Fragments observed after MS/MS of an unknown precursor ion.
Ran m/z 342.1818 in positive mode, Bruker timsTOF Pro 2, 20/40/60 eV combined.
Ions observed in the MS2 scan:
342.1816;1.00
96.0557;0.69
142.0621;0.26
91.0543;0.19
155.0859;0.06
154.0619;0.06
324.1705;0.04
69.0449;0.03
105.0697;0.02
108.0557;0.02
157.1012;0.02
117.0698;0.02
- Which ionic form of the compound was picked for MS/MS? [M+H]+
- Loss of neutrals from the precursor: H2O (water) to 324.1705
- What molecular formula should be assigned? C19H23N3O3
- Structure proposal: O=C(O)Cn1ccc(NC(=O)CC2CCC(c3ccccc3)CC2)n1
